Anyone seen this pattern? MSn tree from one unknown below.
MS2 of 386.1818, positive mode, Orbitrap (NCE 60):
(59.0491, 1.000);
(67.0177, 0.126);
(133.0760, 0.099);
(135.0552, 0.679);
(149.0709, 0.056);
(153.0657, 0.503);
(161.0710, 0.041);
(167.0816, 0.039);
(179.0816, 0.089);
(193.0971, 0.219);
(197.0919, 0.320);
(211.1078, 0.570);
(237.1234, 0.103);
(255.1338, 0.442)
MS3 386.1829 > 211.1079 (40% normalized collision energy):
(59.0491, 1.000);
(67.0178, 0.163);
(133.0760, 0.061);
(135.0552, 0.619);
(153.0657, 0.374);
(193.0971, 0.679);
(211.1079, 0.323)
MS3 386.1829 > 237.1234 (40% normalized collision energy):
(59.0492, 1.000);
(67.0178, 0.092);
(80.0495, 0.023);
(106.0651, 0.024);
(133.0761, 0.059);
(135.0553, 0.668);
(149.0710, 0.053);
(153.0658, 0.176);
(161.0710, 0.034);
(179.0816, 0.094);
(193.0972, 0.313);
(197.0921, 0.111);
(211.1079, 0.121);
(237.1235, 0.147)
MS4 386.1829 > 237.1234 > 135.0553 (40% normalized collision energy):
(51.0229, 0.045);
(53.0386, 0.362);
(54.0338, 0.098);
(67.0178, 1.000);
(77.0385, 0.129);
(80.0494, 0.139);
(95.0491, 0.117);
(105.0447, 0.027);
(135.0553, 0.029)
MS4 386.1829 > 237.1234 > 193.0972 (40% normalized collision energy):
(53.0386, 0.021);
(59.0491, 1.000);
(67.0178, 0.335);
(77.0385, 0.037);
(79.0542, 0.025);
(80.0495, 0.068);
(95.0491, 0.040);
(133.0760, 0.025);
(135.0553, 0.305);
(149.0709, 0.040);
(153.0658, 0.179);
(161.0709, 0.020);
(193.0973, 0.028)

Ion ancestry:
C19H24N5O4+ -(C9H9N3O)-> C10H15N2O3+
C19H24N5O4+ -(C7H7N3O)-> C12H17N2O3+ -(C5H10O2)-> C7H7N2O+
C19H24N5O4+ -(C7H7N3O)-> C12H17N2O3+ -(C2H4O)-> C10H13N2O2+
The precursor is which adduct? [M+H]+
What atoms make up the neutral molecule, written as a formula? C19H23N5O4
What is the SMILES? COCCn1nc(C(=O)N2CC(=O)Nc3cnccc32)c2c1C(C)OC(C)C2
